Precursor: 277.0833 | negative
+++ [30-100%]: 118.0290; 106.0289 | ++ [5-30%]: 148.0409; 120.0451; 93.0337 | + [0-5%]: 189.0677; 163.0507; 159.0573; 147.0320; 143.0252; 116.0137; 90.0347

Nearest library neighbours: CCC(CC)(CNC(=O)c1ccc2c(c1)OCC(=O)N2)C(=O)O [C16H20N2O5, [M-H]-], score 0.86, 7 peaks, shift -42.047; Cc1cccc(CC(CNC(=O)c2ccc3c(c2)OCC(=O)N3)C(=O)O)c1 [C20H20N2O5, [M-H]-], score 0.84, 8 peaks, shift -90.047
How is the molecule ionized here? [M-H]-
Possible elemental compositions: C9H10F4N6 (+1.0 ppm), C13H14N2O5 (+1.1 ppm), C10H18ClF3O3 (+3.3 ppm), C16H19ClS (+3.5 ppm), C13H17ClF2O2 (+7.4 ppm); 30 CHNOPSFCl formulas within 10 ppm
Composition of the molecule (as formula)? C13H14N2O5
Suggested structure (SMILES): O=C(O)CCCNC(=O)c1ccc2c(c1)OCC(=O)N2
MS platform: Bruker timsTOF Pro 2
Energy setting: 60 eV
CCS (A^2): 168.7
